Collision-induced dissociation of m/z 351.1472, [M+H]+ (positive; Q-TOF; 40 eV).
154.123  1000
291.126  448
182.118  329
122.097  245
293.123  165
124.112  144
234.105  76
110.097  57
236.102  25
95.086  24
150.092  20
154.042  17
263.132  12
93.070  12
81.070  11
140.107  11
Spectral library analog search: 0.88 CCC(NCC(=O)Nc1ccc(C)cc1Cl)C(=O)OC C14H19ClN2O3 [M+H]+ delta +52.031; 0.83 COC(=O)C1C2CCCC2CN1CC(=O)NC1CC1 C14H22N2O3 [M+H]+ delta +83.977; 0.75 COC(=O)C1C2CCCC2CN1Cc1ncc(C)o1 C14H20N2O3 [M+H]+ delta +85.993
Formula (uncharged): C18H23ClN2O3
Canonical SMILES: COC(=O)C1C2CCCC2CN1CC(=O)Nc1ccc(Cl)cc1C
